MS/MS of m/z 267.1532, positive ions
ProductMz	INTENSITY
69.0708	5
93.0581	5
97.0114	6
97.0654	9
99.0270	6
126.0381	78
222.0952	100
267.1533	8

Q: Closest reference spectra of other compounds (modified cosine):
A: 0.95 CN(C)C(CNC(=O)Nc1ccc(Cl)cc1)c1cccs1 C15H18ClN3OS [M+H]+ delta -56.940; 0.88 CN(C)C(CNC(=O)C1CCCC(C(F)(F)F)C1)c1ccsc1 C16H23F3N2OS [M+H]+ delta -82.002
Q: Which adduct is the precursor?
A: [M+H]+
Q: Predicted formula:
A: C14H22N2OS
Q: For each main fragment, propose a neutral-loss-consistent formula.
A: 222.0952 C12H16NOS+, 126.0381 C6H8NS+, 99.0270 C5H7S+, 97.0654 C6H9O+, 97.0114 C5H5S+, 93.0581 C6H7N+, 69.0708 C5H9+
Q: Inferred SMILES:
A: c1sccc1C(CNC(=O)C1CCCC1)N(C)C
Q: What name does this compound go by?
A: N-[2-(dimethylamino)-2-(thiophen-3-yl)ethyl]cyclopentanecarboxamide
Q: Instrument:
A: Bruker timsTOF Pro 2
Q: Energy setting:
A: 20/40/60 eV combined
Q: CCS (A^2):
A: 164.5
